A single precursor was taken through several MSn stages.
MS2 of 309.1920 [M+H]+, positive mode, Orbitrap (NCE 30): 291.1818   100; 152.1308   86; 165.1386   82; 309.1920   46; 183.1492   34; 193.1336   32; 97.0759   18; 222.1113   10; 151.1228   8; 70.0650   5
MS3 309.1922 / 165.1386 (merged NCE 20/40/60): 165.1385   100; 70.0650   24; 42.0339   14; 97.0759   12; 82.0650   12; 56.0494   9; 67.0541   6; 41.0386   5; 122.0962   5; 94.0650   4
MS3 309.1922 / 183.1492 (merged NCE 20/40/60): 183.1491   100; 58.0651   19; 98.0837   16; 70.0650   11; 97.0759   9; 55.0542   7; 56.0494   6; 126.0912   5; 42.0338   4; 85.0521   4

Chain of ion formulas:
C15H25N4O3+, minus C5H8N2O3 gives C10H17N2+
C15H25N4O3+, minus C5H6N2O2 gives C10H19N2O+
Formula	C15H24N4O3
Smiles	Cc1cc(NC(=O)CN2CCN(CC(O)C3CC3)CC2)no1
